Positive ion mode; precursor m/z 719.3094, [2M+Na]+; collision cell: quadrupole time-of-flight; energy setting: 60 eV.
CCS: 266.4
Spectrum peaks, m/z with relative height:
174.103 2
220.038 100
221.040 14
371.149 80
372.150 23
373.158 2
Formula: C20H20N4O2
Rdbe: 13
Smiles: O=C(c1ccc(-c2ccccc2)[nH]c1=O)N1CCCC(n2cccn2)C1
